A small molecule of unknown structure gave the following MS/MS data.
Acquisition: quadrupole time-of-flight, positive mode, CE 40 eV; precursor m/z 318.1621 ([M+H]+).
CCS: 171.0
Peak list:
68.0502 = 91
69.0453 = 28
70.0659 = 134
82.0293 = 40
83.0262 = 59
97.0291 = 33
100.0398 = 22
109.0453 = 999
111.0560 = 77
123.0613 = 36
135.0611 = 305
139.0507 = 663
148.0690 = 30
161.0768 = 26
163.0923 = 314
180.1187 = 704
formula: C17H20FN3O2
groups: amide; benzene ring; pyrrolidine; aryl fluoride
smiles: c1(CCC(=O)N2CCCC2Cc2cccc(F)c2)nc(C)no1
